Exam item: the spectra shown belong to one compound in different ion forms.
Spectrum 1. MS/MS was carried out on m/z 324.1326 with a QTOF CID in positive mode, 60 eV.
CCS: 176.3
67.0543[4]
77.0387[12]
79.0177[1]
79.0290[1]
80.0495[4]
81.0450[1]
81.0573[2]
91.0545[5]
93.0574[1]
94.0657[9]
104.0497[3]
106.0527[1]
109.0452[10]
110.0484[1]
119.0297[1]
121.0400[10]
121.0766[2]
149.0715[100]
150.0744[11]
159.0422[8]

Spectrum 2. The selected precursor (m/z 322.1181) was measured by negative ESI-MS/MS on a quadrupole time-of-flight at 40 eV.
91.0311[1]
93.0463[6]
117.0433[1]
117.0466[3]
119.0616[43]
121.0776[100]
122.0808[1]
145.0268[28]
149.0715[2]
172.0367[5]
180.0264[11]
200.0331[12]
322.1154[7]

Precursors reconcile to 323.1253 from 324.1326 as [M+H]+, 323.1254 from 322.1181 as [M-H]-.
Formula: C16H16F3N3O
Fragments: from the [M-H]- precursor, 200.0331 C9H5F3NO-; 180.0264 C9H4F2NO-; 145.0268 C7H4F3-; 121.0776 C7H9N2-; 119.0616 C7H7N2-
Smiles: O=C(NCc1ccc(C(F)(F)F)cc1)c1[nH]nc2c1CCCC2
